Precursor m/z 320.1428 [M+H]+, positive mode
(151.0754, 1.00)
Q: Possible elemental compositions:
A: C10H20F3N3O5 (+0.1 ppm), C16H21N3O2S (+0.2 ppm), C11H24F3N3S2 (-2.7 ppm), C10H24Cl2FN5O (+4.2 ppm), C14H26NO3PS (-4.9 ppm); 22 CHNOPSFCl formulas within 5 ppm
Q: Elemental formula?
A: C16H21N3O2S
Q: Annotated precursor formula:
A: C16H22N3O2S+
Q: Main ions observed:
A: 151.0754 C9H11O2+
Q: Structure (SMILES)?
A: COc1ccc(CNCCCSc2ncccn2)c(OC)c1
Q: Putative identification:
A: N-(2,4-dimethoxybenzyl)-N-[3-(2-pyrimidinylsulfanyl)propyl]amine
Q: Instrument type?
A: Orbitrap ID-X
Q: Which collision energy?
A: NCE 20
